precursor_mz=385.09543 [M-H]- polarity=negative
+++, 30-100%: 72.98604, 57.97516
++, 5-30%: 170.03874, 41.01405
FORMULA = C16H17F3N4O2S
SMILES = CC(NC(=O)Nc1nnc(C2CCCO2)s1)c1cccc(C(F)(F)F)c1
NAME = 3-[5-(oxolan-2-yl)-1,3,4-thiadiazol-2-yl]-1-{1-[3-(trifluoromethyl)phenyl]ethyl}urea
INSTRUMENT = Orbitrap ID-X
COLLISION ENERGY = NCE 60
